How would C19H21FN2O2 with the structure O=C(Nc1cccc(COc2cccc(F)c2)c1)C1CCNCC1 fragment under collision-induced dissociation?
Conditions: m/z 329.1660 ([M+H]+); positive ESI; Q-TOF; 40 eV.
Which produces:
112.0765,100 | 84.0811,84 | 94.0657,26 | 140.0536,11 | 82.0653,6 | 77.0388,4 | 157.0895,3 | 68.0503,3 | 106.0658,3 | 69.0334,2 |
93.0578,2
